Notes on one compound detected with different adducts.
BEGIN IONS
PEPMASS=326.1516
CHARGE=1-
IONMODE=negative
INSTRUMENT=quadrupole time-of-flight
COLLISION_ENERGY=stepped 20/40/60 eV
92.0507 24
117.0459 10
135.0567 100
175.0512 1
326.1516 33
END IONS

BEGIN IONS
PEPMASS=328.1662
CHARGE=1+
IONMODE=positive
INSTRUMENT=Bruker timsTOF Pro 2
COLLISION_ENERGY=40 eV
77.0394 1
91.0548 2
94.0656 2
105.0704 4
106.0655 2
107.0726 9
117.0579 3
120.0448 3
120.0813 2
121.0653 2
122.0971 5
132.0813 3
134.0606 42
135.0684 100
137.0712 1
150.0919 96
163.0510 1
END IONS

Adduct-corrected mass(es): 327.1589 from 326.1516 as [M-H]-; 327.1589 from 328.1662 as [M+H]+.
Q: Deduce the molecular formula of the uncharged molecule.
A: C18H21N3O3
Q: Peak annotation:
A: from the [M-H]- precursor, 135.0567 C7H7N2O-, 117.0459 C7H5N2-, 92.0507 C6H6N-
Q: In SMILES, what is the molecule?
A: COc1ccc(C)cc1NCCC(=O)Nc1ccc(C(N)=O)cc1
Q: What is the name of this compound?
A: 4-{3-[(2-methoxy-5-methylphenyl)amino]propanamido}benzamide
